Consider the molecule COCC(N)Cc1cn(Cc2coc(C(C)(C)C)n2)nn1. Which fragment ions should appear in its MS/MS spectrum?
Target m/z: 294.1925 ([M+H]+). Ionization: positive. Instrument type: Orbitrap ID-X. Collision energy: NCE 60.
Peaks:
# HIGH [above 30% of base peak]
57.0696 [C4H9+], 54.0336 [C3H4N+]
# MID [5-30%]
82.0284 [C4H4NO+], 69.0696, 41.0385 [C3H5+]
# LOW [below 5%]
96.0441, 100.0390, 80.0492 [C5H6N+], 68.0491 [C4H6N+], 105.0696
